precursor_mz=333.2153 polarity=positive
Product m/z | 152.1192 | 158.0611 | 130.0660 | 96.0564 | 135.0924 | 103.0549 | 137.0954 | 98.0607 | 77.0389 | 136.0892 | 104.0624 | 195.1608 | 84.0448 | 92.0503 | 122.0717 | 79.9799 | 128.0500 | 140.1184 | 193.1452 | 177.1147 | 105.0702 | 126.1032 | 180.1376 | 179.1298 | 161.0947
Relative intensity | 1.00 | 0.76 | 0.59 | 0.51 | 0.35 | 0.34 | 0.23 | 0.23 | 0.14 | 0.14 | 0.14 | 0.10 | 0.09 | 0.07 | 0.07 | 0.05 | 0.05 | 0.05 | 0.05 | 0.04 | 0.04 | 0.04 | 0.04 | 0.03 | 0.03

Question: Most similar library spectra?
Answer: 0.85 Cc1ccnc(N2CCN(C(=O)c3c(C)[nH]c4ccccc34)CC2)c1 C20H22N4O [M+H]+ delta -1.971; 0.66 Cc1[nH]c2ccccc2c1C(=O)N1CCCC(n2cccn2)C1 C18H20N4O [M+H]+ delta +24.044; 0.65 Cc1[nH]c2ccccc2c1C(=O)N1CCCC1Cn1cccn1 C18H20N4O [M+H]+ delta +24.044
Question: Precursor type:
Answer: [M+H]+
Question: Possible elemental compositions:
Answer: C15H24N8O (+2.2 ppm), C9H26F2N8O3 (-4.7 ppm), C17H30F2N2S (-5.3 ppm), C14H28N4O5 (+6.2 ppm); 17 CHNOPSFCl formulas within 10 ppm
Question: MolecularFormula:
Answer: C15H24N8O
Question: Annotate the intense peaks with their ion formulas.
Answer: 195.1608 C10H19N4+; 152.1192 C8H14N3+; 136.0892 C7H10N3+; 135.0924 C8H11N2+; 122.0717 C6H8N3+; 98.0607 C5H8NO+; 96.0564 C4H6N3+; 84.0448 C4H6NO+
Question: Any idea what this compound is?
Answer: 2-(3-tert-butyl-1H-1,2,4-triazol-5-yl)-4-[(1-cyclopropyl-1H-1,2,3,4-tetrazol-5-yl)methyl]morpholine
Question: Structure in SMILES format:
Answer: CC(C)(C)c1n[nH]c(C2CN(Cc3nnnn3C3CC3)CCO2)n1
Question: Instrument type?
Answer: Bruker timsTOF Pro 2
Question: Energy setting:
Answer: 60 eV
Question: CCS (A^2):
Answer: 178.1
